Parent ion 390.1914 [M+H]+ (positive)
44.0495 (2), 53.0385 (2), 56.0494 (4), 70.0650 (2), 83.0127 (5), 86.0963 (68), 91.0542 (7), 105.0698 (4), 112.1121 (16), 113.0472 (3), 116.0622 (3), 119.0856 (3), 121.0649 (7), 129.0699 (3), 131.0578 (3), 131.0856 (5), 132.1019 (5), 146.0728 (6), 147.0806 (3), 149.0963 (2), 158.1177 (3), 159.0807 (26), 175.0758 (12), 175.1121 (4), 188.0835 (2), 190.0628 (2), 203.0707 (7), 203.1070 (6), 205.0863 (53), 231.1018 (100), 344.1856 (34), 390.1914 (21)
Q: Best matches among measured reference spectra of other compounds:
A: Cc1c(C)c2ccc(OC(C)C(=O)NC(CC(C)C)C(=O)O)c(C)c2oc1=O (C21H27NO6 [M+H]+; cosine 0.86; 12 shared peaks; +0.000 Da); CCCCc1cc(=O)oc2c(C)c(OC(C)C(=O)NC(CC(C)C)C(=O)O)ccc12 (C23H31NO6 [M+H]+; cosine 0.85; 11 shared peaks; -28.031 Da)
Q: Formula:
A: C21H27NO6
Q: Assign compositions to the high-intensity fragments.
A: 344.1856 C20H26NO4+, 231.1018 C14H15O3+, 205.0863 C12H13O3+, 159.0807 C11H11O+, 86.0963 C5H12N+
Q: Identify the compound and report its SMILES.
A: CCc1cc(=O)oc2c(C)c(OC(C)C(=O)NC(CC(C)C)C(=O)O)ccc12
Q: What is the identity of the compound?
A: EiM07-16861
Q: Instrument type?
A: Orbitrap ID-X
Q: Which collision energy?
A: merged NCE 20/30/60
